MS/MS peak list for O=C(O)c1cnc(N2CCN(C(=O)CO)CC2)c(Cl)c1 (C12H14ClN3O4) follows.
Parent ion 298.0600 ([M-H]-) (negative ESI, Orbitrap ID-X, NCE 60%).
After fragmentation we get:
S (> 30 %): m/z 153.0227 [C7H6ClN2-] 127.0069 [C5H4ClN2-] 127.9909 [C5H3ClNO-]
M (5–30 %): m/z 126.0117 91.0301 [C5H3N2-] 100.0404 [C4H6NO2-] 117.0458 [C7H5N2-] 141.0226 [C6H6ClN2-]
W (≤ 5 %): m/z 196.0653 [C9H11ClN3-]
